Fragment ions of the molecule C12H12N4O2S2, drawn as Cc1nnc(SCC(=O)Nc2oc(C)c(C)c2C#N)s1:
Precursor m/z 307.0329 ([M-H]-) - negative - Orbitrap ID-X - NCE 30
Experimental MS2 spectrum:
Dominant [> 30 %]: 130.9737, 233.0496. Intermediate [5–30 %]: 57.9752, 152.0169, 160.0510. Minor [≤ 5 %]: 114.9967, 307.0325.
